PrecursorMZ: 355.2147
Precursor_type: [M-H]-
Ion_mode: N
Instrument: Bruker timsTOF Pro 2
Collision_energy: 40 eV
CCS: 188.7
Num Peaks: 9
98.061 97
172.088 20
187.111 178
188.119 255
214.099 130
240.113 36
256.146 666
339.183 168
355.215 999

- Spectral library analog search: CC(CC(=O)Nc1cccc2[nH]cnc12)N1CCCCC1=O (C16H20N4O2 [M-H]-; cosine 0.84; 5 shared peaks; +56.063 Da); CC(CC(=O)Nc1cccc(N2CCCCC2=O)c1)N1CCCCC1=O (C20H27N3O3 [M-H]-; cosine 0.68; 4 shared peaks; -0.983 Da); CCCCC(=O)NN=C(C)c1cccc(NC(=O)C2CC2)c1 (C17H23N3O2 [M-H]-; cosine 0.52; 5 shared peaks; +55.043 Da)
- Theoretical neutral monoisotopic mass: 356.2212
- Candidate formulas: C20H28N4O2 (+2.1 ppm), C12H32N6O4S (+3.9 ppm), C16H34ClFN2O3 (-6.2 ppm), C16H24N10 (+9.6 ppm); 35 CHNOPSFCl formulas within 10 ppm
- Write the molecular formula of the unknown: C20H28N4O2
- Structure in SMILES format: CC(CC(=O)Nc1ccc2[nH]c(C(C)(C)C)nc2c1)N1CCCCC1=O
- Compound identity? N-(2-tert-butyl-1H-1,3-benzodiazol-5-yl)-3-(2-oxopiperidin-1-yl)butanamide
